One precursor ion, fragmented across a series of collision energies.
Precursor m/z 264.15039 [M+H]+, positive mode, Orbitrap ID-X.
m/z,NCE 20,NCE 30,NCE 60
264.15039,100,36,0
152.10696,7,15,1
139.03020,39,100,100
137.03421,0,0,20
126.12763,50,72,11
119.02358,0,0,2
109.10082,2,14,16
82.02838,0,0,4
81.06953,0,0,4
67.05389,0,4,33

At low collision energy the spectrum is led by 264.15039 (C14H19FN3O+); at high energy, 139.03020 (C6H4FN2O+) takes over.
- Main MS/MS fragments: 152.10696 C9H14NO+, 139.03020 C6H4FN2O+, 126.12763 C8H16N+, 109.10082 C8H13+, 67.05389 C5H7+
- What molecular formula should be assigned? C14H18FN3O
- Annotated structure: Fc1ccc(NC(=O)N2CC3CCCC(C3)C2)cn1
